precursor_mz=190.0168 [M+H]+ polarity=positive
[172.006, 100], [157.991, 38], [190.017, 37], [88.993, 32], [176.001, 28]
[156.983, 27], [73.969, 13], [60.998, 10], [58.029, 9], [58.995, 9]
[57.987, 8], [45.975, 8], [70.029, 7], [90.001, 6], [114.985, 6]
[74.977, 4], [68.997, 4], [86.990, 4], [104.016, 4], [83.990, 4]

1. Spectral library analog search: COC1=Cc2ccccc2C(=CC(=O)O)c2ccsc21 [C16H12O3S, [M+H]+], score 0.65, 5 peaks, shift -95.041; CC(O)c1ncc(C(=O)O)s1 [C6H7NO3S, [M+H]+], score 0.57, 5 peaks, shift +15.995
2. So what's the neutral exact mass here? 189.0096
3. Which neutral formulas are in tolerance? C6H7NO4S (-0.3 ppm), C9H4ClN3 (+0.8 ppm), C4H9F2NOS2 (+0.9 ppm), C5H5FN3O2P (-4.3 ppm)
4. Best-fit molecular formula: C6H7NO4S
5. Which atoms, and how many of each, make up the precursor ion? C6H8NO4S+
6. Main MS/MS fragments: 176.001 C5H6NO4S+, 172.006 C6H6NO3S+, 157.991 C5H4NO3S+
7. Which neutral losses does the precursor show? H2O (water) to 172.006; CH4O (methanol) to 157.991
8. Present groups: carboxylic acid, methoxy
9. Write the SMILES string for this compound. COc1snc(OC)c1C(=O)O
10. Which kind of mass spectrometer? Orbitrap ID-X, MSn scans merged into one pseudo-MS2
11. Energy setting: merged NCE 20/30/40/60
